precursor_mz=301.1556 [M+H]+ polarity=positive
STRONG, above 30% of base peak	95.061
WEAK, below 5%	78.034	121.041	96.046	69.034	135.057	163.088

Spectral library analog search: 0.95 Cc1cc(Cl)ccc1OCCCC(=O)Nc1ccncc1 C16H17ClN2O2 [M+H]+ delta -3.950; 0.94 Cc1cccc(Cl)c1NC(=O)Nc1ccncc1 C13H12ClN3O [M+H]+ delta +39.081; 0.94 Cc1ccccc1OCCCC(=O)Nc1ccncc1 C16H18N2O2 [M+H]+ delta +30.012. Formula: C17H20N2O3. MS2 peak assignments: 121.041 C6H5N2O+, 95.061 C5H7N2+, 78.034 C5H4N+. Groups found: amide, benzene ring, pyridine. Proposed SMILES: CCOc1ccccc1OCCCC(=O)Nc1ccncc1. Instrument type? Bruker timsTOF Pro 2. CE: 40 eV. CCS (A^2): 170.3.
